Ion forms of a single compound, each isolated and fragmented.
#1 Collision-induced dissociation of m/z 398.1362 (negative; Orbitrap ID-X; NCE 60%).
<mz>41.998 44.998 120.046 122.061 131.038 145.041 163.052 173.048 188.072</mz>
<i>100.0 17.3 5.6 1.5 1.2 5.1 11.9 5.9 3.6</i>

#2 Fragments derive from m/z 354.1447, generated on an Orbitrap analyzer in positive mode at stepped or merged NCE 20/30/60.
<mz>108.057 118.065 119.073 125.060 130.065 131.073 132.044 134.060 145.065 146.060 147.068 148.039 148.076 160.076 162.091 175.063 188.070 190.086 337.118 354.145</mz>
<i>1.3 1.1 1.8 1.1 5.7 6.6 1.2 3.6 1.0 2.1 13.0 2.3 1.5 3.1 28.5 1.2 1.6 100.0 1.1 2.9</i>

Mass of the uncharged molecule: 353.1380 from 398.1362 as [M+HCOO]-; 353.1374 from 354.1447 as [M+H]+.
1. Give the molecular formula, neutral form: C19H19N3O4
2. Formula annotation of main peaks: from the [M+HCOO]- precursor, 173.048 C10H7NO2-, 163.052 C8H7N2O2-, 145.041 C8H5N2O-, 120.046 C7H6NO-, 41.998 CNO-
3. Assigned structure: COc1cccc(N2CC(NC(=O)c3cccc(C(N)=O)c3)CC2=O)c1
